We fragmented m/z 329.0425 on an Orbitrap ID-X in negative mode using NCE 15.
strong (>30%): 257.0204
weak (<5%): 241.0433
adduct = [M-H]-
neutral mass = 330.0497
formula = C16H14N2O2S2
class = Organoheterocyclic compounds > Thienopyrimidines
smiles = Cc1ccc(-c2csc3ncnc(SCCC(=O)O)c23)cc1
name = TTP 22
